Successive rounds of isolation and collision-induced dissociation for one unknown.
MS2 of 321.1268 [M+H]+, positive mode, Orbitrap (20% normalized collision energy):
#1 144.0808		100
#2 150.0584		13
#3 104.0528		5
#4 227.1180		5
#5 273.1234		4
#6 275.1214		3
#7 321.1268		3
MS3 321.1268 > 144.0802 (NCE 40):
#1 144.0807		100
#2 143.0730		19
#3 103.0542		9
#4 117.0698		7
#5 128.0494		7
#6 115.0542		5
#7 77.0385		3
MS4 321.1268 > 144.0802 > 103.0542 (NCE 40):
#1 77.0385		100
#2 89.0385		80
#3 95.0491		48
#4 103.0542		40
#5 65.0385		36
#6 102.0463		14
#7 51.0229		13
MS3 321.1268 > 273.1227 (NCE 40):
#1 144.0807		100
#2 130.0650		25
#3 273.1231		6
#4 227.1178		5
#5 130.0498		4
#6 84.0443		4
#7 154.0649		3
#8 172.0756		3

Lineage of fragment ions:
C16H21N2O3S+ -(C6H11NO3S)-> C10H10N+ -(C2H3N)-> C8H7+
C16H21N2O3S+ -(CH4S)-> C15H17N2O3+
{"formula": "C16H20N2O3S", "smiles": "CSCCC(NC(=O)Cc1c(C)[nH]c2ccccc12)C(=O)O", "name": "N-[(2-methyl-1H-indol-3-yl)acetyl]-L-methionine"}
